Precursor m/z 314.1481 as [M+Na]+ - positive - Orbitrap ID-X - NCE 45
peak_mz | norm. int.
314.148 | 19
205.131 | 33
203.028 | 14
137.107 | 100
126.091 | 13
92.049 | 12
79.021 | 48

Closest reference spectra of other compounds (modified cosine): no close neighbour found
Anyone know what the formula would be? C15H21N3O3
Note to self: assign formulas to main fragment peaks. 205.131 C10H18N2NaO+, 137.107 C8H13N2+, 126.091 C7H12NO+, 92.049 C6H6N+
Structural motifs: amide, pyrrolidine
In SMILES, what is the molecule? CC(=O)N(CC1CCCN1C(=O)Cc1ccon1)C1CC1
